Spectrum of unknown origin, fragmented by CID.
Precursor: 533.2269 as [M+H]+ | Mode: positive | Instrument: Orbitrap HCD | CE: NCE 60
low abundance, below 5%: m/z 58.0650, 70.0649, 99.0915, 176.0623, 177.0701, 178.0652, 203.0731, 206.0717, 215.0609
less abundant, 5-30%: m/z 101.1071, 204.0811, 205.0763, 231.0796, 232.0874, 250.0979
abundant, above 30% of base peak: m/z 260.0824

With [M+H]+ as the ion type, we get M = 533.2269 - 1.0073 = 532.2196.
Accurate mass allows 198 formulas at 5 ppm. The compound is C29H27F3N6O (-0.4 ppm, 18 rings plus double bonds).
Main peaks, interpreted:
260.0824 C16H10N3O+, loss of C13H18F3N3
232.0874 C15H10N3+, loss of C14H18F3N3O
101.1071 C5H13N2+, loss of C24H15F3N4O
58.0650 C3H8N+, loss of C26H20F3N5O
Fragmentation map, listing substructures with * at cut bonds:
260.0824 *C(=O)c1ccc(C)c(C#Cc2cnc3[nH]ncc3c2)c1
232.0874 *c1ccc(C)c(C#Cc2cnc3[nH]ncc3c2)c1
101.1071 *N1CCN(C)CC1
Correct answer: Cc1ccc(C(=O)Nc2ccc(CN3CCN(C)CC3)c(C(F)(F)F)c2)cc1C#Cc1cnc2[nH]ncc2c1 with formula C29H27F3N6O
